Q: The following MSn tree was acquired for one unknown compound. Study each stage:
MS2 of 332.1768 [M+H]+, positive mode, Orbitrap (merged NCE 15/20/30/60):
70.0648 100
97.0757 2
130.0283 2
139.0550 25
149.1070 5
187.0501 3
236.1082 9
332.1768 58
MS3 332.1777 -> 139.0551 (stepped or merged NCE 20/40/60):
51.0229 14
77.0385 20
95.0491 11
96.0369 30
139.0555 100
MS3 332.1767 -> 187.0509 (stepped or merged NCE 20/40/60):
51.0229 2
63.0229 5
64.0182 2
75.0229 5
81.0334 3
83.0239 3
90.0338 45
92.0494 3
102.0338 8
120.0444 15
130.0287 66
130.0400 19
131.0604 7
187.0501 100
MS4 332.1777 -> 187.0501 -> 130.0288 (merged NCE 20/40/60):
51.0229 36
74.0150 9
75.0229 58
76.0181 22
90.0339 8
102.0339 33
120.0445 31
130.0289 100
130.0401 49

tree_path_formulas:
C18H23FN3O2+ -(C10H15N3O)-> C8H8FO+
formula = C18H22FN3O2
smiles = COc1ccc(CC(=O)N2CCCC2c2c(C)n[nH]c2C)cc1F
